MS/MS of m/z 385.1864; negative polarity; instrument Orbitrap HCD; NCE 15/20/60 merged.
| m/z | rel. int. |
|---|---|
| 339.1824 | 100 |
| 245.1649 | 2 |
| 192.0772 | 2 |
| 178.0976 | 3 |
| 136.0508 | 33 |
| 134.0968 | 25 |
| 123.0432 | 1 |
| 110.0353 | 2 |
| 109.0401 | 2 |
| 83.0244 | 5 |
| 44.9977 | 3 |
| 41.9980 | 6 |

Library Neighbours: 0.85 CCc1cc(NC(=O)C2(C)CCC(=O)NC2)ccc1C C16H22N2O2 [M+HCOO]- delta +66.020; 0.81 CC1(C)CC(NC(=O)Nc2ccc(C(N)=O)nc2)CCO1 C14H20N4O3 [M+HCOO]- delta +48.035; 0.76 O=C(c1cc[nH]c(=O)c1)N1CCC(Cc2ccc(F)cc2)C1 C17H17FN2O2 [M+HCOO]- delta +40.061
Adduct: [M+HCOO]-
Formula: C19H24N4O2
Groups: amide, benzene ring, piperidine
Smiles: CC(C)c1cccc(NC(=O)C2CCCN(c3cn[nH]c(=O)c3)C2)c1
Name: 1-(6-OXO-1,6-DIHYDROPYRIDAZIN-4-YL)-N-[3-(PROPAN-2-YL)PHENYL]PIPERIDINE-3-CARBOXAMIDE
